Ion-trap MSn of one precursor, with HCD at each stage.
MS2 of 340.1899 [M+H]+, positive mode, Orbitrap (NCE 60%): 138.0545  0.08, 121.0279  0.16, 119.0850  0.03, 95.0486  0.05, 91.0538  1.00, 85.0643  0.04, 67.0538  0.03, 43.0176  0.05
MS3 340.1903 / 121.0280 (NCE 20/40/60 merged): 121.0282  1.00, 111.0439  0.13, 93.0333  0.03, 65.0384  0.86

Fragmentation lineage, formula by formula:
C21H26NO3+, minus C14H21NO gives C7H5O2+
1. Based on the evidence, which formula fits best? C21H25NO3
2. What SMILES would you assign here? c1cccc(C(CC)NC(=O)c2ccc(OCC3CCCO3)cc2)c1
